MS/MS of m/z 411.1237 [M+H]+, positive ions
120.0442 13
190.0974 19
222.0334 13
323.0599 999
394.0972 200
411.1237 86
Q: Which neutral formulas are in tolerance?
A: C16H27O8PS (0.0 ppm), C19H18N6O3S (+0.8 ppm), C10H18F4N6O7 (-2.2 ppm), C16H25ClF2N4S2 (-3.2 ppm), C13H20ClF5N4O3 (+4.9 ppm); 105 CHNOPSFCl formulas within 5 ppm
Q: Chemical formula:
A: C19H18N6O3S
Q: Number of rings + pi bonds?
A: 14
Q: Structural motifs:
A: amide, benzene ring, pyridine, thiazole
Q: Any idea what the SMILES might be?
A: NC(=O)CCNC(=O)c1ccc(NC(=O)c2csc(Nc3ccccn3)n2)cc1
Q: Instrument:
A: Orbitrap ID-X
Q: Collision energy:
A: NCE 15
